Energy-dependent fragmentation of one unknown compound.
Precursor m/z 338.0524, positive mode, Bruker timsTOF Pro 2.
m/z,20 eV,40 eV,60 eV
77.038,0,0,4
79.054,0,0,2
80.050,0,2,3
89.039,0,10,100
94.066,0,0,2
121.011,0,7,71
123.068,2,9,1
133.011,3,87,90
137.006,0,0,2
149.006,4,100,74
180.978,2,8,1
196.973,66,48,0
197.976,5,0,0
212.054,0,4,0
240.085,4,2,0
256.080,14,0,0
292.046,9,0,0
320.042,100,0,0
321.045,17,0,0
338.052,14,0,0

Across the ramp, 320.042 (C15H14NO3S2+) is the base peak at the low end and 89.039 (C7H5+) at the high end.
- Precursor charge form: [M+H]+
- What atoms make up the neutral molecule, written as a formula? C15H15NO4S2
- Proposed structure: O=C(O)C1CC2CCC1N2S(=O)(=O)c1csc2ccccc12
